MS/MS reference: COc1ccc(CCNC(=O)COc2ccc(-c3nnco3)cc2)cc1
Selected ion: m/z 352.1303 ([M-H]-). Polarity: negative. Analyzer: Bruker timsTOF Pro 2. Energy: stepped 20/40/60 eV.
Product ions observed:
>30%:
118.030 [C7H4NO-]; 161.034 [C8H5N2O2-]
5-30%:
117.047 [C7H5N2-]; 160.050; 218.055; 251.117; 294.125 [C17H16N3O2-]
<5%:
106.043; 132.045 [C8H6NO-]; 218.048
Collision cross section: 185.1
